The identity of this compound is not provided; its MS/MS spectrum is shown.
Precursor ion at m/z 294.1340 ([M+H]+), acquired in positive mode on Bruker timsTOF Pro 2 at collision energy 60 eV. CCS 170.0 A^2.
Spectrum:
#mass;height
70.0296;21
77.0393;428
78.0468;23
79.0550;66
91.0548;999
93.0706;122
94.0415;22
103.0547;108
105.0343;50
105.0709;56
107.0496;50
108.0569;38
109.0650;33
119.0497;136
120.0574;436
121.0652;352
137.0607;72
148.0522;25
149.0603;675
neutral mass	293.1263
precursor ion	C15H20NO5+
diagnostic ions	105.0343 = benzoyl, 77.0393 = phenyl
formula	C15H19NO5
smiles	Cc1cc(C(=O)N2CCOCC2)cc(C)c1OCC(=O)O
